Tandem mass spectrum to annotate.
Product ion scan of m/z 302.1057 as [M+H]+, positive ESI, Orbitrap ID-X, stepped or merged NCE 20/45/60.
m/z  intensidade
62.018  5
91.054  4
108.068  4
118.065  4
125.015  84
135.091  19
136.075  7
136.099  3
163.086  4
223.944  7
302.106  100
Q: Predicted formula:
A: C16H16ClN3O
Q: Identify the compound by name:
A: N-[(2-Chlorophenyl)methyl]-5,6,7,8-tetrahydrocinnoline-3-carboxamide
Q: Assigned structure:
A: O=C(NCc1ccccc1Cl)c1cc2c(nn1)CCCC2
